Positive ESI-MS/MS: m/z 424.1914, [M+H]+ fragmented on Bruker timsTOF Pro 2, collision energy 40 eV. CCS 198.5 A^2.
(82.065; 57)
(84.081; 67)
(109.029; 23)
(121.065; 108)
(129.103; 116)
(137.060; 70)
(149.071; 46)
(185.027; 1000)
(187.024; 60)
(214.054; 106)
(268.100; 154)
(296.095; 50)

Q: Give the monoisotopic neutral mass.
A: 423.1828
Q: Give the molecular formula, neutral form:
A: C20H29N3O5S
Q: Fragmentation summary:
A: 268.100 C13H18NO3S+, 214.054 C9H12NO3S+, 185.027 C8H9O3S+, 137.060 C8H9O2+, 129.103 C6H13N2O+, 121.065 C8H9O+, 84.081 C5H10N+, 82.065 C5H8N+
Q: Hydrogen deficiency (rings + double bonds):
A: 8
Q: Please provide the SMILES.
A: CCOc1ccc(S(=O)(=O)N2CCC(C(=O)NC3C(=O)NCCC3C)CC2)cc1
Q: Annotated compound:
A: 1-(4-ethoxybenzenesulfonyl)-N-(4-methyl-2-oxopiperidin-3-yl)piperidine-4-carboxamide
